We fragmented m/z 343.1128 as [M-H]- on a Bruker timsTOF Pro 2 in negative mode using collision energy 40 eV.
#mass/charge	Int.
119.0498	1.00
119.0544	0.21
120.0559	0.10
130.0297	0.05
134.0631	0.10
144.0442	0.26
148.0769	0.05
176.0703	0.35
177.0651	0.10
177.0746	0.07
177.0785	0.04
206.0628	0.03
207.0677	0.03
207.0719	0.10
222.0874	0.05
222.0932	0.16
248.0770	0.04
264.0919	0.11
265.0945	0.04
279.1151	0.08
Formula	C18H20N2O3S
Smiles	CNC(=O)c1cccc(C(=O)NC(CS(C)=O)c2ccccc2)c1
